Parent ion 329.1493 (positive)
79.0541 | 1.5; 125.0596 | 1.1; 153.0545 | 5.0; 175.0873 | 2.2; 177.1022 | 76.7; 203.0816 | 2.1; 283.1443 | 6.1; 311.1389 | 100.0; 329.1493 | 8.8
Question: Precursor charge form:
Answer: [M+H]+
Question: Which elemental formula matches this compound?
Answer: C18H20N2O4
Question: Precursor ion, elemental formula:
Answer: C18H21N2O4+
Question: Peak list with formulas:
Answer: 311.1389 C18H19N2O3+; 283.1443 C17H19N2O2+; 177.1022 C10H13N2O+; 153.0545 C8H9O3+
Question: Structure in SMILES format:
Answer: O=C(O)C1CC=CCC1C(=O)Nc1ccc(N2CCCC2=O)cc1
Question: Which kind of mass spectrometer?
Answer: Orbitrap ID-X
Question: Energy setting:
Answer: 20% (normalized)
